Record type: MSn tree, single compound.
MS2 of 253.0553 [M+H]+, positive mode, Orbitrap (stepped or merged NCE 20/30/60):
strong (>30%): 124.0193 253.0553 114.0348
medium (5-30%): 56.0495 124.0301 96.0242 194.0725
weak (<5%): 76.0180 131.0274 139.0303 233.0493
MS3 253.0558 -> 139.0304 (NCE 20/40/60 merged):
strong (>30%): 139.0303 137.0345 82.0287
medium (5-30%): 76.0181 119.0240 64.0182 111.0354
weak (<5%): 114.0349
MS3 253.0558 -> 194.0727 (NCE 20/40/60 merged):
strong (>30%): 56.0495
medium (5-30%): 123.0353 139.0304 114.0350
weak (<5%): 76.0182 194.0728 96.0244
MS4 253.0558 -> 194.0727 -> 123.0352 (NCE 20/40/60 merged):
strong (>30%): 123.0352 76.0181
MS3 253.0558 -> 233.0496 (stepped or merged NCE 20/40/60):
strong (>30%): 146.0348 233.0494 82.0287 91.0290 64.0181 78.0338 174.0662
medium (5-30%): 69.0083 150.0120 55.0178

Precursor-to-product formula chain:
C10H10FN4OS+ -(C4H6N2S)-> C6H4FN2O+
C10H10FN4OS+ -(CHNS)-> C9H9FN3O+ -(C3H5NO)-> C6H4FN2+
C10H10FN4OS+ -(FH)-> C10H9N4OS+
From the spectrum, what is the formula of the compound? C10H9FN4OS
Best-matching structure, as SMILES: CCc1nnc(NC(=O)c2ccc(F)nc2)s1
Molecule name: N-(5-Ethyl-1,3,4-thiadiazol-2-yl)-6-fluoropyridine-3-carboxamide
